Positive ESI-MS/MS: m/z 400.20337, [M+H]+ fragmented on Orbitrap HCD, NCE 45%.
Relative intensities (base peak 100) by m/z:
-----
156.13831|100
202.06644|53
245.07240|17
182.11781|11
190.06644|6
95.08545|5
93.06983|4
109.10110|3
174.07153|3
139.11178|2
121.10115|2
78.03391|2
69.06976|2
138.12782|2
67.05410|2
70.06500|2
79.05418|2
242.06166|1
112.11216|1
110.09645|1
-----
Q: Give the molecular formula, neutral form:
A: C22H26FN3O3
Q: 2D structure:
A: O=C(NCc1ccc(Oc2cccnc2)c(F)c1)N1CCC(C2CCOCC2)C1
